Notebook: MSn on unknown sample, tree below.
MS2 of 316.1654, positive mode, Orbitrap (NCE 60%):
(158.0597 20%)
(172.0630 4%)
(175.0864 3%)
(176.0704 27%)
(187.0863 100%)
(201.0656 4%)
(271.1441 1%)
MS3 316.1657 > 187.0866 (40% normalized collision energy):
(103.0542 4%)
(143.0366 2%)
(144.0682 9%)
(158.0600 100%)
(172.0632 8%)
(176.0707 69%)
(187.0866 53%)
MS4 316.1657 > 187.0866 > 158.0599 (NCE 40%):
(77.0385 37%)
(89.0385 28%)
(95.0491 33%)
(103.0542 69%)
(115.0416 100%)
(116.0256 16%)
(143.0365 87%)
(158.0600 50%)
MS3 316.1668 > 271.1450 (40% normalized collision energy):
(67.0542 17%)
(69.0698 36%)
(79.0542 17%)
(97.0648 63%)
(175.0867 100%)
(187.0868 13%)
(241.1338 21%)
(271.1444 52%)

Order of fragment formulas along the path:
C17H22N3O3+ -(C6H11NO2)-> C11H11N2O+ -(CH3N)-> C10H8NO+
C17H22N3O3+ -(CH3NO)-> C16H19N2O2+
{"adduct": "[M+H]+", "formula": "C17H21N3O3", "smiles": "COc1ccc2ccc(NCC3(C(N)=O)CCOCC3)nc2c1"}
